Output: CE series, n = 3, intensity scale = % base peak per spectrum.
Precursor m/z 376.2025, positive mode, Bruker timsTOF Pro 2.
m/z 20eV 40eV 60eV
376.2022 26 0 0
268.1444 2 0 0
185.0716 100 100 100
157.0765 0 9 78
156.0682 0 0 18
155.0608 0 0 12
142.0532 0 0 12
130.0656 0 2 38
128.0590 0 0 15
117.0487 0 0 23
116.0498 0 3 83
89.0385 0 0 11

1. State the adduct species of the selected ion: [M+H]+
2. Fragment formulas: 185.0716 C11H9N2O+; 157.0765 C10H9N2+; 156.0682 C10H8N2+; 155.0608 C10H7N2+; 142.0532 C9H6N2+; 130.0656 C9H8N+; 116.0498 C8H6N+; 89.0385 C7H5+
3. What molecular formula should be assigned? C23H25N3O2
4. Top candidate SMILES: Cc1ccc(OC2CCN(C(=O)c3ccc(-n4ccc(C)n4)cc3)CC2)cc1
